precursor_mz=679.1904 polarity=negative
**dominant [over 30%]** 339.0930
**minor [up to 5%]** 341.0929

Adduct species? [2M-H]-
Enter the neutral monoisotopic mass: 340.0994
Neutral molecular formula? C17H16N4O2S
Instrument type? Bruker timsTOF Pro 2
Which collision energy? 20 eV
CCS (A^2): 250.8
